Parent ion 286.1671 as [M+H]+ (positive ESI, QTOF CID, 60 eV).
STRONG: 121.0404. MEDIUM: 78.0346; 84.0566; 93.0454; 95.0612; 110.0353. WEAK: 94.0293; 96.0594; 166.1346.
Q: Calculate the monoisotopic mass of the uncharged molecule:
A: 285.1590
Q: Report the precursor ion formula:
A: C15H20N5O+
Q: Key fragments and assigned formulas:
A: 121.0404 C6H5N2O+, 95.0612 C5H7N2+, 84.0566 C3H6N3+
Q: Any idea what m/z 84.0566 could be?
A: C3H6N3+
Q: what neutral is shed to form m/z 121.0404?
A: C9H15N3
Q: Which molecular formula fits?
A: C15H19N5O
Q: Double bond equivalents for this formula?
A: 9
Q: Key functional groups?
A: urea; pyridine; pyrazole
Q: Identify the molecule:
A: 3-(5-cyclohexyl-1H-pyrazol-3-yl)-1-(pyridin-3-yl)urea
Q: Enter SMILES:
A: O=C(Nc1cccnc1)Nc1cc(C2CCCCC2)[nH]n1
